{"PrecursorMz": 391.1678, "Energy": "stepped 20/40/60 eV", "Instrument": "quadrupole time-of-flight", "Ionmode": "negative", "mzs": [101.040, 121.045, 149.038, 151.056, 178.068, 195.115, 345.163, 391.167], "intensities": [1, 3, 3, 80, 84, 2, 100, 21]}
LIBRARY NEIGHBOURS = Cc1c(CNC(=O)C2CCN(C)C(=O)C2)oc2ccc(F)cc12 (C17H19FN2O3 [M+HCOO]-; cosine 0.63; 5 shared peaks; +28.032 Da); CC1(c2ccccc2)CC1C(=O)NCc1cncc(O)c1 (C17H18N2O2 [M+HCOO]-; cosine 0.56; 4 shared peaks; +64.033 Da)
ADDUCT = [M+HCOO]-
CANDIDATE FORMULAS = C19H23FN2O3 (+0.9 ppm), C15H27F4O2P (+3.2 ppm), C13H24FN6O2P (+3.9 ppm), C14H29F2O5P (-7.1 ppm), C14H21F3N6O (-9.5 ppm); 52 CHNOPSFCl formulas within 10 ppm
FORMULA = C19H23FN2O3
FRAGMENTS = 345.163 C19H22FN2O3-, 178.068 C10H9FNO-, 151.056 C9H8FO-
SMILES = Cc1c(CNC(=O)NC2CCOC(C3CC3)C2)oc2ccc(F)cc12
